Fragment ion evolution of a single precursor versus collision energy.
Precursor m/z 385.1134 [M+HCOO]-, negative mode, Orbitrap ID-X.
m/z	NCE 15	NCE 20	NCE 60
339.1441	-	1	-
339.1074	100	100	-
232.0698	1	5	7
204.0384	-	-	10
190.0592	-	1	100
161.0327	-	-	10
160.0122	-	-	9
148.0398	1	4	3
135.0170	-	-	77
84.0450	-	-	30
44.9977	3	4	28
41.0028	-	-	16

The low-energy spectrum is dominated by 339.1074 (C15H14F3N4O2-), the high-energy spectrum by 190.0592 (C7H7F3N3-).
{"formula": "C15H15F3N4O2", "smiles": "C(Cc1ccc(=O)[nH]c1)C(=O)N1CCn2nc(C(F)(F)F)cc2C1"}
